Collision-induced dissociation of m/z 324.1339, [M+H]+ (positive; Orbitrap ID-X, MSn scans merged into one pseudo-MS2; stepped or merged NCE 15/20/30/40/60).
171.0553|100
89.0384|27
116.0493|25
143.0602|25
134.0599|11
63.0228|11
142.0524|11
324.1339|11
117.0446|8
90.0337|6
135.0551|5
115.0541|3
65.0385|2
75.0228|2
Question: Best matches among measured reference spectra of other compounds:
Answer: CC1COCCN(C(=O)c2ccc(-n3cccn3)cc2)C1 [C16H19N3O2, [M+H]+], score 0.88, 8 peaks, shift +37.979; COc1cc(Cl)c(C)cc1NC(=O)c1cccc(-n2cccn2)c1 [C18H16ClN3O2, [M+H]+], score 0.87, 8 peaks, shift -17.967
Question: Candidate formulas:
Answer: C15H21ClF3NO (+0.8 ppm), C18H17N3O3 (-1.1 ppm), C12H18N7O2P (+2.1 ppm); 21 CHNOPSFCl formulas within 5 ppm
Question: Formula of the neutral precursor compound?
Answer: C18H17N3O3
Question: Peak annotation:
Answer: 171.0553 C10H7N2O+, 143.0602 C9H7N2+, 89.0384 C7H5+
Question: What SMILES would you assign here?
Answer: COc1ccc(NC(=O)c2ccc(-n3cccn3)cc2)c(OC)c1
